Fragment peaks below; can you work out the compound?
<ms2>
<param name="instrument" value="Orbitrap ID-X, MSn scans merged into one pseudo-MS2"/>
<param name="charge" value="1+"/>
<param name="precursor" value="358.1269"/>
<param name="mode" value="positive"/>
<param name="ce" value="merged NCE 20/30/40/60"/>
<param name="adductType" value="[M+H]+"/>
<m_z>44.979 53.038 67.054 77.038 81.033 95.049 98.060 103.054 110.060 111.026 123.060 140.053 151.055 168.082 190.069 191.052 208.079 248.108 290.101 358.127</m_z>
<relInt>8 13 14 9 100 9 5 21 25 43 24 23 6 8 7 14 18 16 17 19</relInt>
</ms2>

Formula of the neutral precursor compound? C20H20FNO2S. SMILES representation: O=C(CCc1ccccc1F)N(CCc1cccs1)Cc1ccoc1.
